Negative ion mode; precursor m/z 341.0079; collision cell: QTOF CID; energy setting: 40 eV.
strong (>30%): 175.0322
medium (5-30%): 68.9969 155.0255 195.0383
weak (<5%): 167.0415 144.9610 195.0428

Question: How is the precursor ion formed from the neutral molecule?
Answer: [M-H]-
Question: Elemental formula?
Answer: C12H11Cl2F3N2O2
Question: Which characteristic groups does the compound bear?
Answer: amide, benzene ring, trifluoromethyl, aryl chloride
Question: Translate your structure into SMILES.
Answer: CC(NC(=O)c1cccc(Cl)c1Cl)C(=O)NCC(F)(F)F
